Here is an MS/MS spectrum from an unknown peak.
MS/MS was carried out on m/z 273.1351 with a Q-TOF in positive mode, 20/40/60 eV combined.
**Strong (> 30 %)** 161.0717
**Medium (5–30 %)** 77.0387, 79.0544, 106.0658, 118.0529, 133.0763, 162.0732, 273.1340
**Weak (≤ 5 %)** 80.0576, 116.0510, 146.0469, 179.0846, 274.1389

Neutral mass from [M+H-H2O]+: 273.1351 + 17.0033 = 290.1384 Da.
Of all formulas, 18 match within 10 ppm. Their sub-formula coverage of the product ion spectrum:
C14H18N4O3 +1.7 ppm, 93%
C9H19ClN8O +4.7 ppm, 89%
C8H19N8O2P +5.3 ppm, 91%
With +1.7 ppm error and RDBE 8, C14H18N4O3 fits the fragments better than the alternatives.
Which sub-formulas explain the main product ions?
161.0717 C9H9N2O+, loss of C5H8N2O
133.0763 C8H9N2+, loss of C6H8N2O2
118.0529 C7H6N2+, loss of C7H11N2O2
116.0510 C8H6N+, loss of C6H11N3O2
The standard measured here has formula C14H18N4O3 and structure CC1OC(C)Cc2c(C(=O)N(C)Cc3ccon3)n[nH]c21.
